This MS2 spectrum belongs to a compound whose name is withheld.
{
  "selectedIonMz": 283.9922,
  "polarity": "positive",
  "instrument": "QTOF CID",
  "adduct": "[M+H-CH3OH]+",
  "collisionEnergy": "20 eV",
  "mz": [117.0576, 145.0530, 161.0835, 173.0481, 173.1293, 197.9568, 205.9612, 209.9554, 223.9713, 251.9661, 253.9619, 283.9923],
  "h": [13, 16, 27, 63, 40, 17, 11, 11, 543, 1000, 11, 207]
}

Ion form [M+H-CH3OH]+; neutral M computed as 283.9922 + 31.0189 = 315.0111.
The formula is C12H14BrNO4 (+1.6 ppm, RDBE 6).
Going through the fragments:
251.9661 C10H7BrNO2+, loss of methanol (CH4O)
223.9713 C9H7BrNO+, loss of C2H4O2
173.0481 C10H7NO2+, loss of CH4BrO
Compound: COC(=O)c1ccc(Br)cc1NC(=O)C(C)OC; Formula: C12H14BrNO4
